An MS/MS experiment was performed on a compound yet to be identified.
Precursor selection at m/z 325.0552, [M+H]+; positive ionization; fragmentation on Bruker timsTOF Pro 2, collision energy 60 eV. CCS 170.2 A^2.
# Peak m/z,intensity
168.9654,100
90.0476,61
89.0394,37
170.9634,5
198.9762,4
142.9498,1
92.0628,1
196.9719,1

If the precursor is [M+H]+, then M = 325.0552 - 1.0073 = 324.0479 Da.
The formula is C14H17BrN2O2 (+1.8 ppm, RDBE 7).
Fragments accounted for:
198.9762 C8H8BrO+, loss of C6H10N2O
168.9654 C7H6Br+, loss of C7H12N2O2
90.0476 C7H6+, loss of C7H12BrN2O2
89.0394 C7H5+, loss of C7H13BrN2O2
Conclusion: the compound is COc1cc(Br)ccc1CNC(=O)N1CC2(CC2)C1, formula C14H17BrN2O2.
